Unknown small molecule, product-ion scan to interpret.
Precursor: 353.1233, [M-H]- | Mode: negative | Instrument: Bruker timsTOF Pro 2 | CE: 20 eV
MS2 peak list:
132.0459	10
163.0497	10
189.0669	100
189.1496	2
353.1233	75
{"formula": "C16H17F3N4O2", "groups": "amide; benzene ring; pyrazole; trifluoromethyl", "smiles": "CCn1cc(C(=O)Nc2cc(C(=O)NC)ccc2C)c(C(F)(F)F)n1"}
